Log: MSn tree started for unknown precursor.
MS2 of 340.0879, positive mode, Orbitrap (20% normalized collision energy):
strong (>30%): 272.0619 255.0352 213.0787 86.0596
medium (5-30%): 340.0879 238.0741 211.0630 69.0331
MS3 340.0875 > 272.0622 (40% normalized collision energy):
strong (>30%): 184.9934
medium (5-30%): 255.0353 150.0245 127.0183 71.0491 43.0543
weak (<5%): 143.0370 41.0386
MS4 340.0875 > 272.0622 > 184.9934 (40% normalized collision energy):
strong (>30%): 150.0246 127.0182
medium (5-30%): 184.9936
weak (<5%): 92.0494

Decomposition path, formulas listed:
C15H19ClN3O2S+ -(C4H4O)-> C11H15ClN3OS+ -(C4H9NO)-> C7H6ClN2S+
Which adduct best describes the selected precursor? [M+H]+. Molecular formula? C15H18ClN3O2S. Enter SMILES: CCCC(=O)Nc1ccc(Cl)c(NC(=S)NC(=O)C2CC2)c1.
